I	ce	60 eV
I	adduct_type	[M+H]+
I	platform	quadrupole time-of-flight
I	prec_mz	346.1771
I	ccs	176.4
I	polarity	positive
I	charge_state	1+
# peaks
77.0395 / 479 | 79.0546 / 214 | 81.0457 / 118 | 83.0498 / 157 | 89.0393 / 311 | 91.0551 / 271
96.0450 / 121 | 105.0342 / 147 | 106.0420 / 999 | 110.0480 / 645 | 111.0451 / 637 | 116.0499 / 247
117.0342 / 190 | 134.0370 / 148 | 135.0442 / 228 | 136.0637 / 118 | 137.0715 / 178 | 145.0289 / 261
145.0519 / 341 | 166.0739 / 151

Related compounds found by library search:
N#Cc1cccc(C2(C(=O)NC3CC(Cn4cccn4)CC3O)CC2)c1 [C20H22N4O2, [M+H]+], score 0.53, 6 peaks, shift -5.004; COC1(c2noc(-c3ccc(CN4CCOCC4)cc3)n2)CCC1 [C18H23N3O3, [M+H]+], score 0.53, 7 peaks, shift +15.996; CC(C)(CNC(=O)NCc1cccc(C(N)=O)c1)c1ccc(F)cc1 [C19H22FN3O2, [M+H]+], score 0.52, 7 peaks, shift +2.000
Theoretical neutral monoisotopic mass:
345.1689
Possible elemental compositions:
C9H25FN7O4P (+2.5 ppm), C18H23N3O4 (+2.8 ppm), C13H23F4N3O3 (+6.6 ppm); 48 CHNOPSFCl formulas within 10 ppm
Chemical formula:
C18H23N3O4
Neutral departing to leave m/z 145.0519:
C9H17N2O3
Structure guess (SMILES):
C1CCC(c2nnc(COc3cc(C(=O)N(C)C)ccc3C)o2)CO1
